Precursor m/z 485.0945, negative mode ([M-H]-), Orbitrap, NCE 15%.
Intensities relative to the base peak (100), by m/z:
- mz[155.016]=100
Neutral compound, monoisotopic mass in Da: 486.1016
Which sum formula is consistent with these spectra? C24H23ClN2O5S
Structure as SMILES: Cc1ccc(S(=O)(=O)N(CC(=O)Nc2ccc3c(c2)OCCO3)Cc2ccc(Cl)cc2)cc1
